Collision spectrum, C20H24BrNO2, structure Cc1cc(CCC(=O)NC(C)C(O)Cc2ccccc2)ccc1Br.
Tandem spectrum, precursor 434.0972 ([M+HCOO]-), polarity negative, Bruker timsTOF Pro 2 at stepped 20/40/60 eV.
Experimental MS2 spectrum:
296.029:100[C13H15BrNO2-] 388.093:50[C20H23BrNO2-] 78.919:24[Br-] 370.082:19[C20H21BrNO-] 222.978:3[C10H8BrO-] 390.082:3 372.073:3[C20H21BrO2-] 391.092:3
Ion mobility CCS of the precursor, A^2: 197.9
